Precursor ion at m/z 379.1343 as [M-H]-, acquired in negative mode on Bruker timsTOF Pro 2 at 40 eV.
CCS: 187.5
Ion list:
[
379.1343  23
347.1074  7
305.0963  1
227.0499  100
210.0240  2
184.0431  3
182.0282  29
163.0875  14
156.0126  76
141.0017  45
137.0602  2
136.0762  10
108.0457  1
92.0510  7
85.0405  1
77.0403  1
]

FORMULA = C18H24N2O5S
RDBE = 8
GROUPS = ester; amide; methoxy; sulfonamide; benzene ring
SMILES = C12CCC(C1)C(NC(=O)C(C)NS(=O)(=O)c1ccccc1)C2C(=O)OC
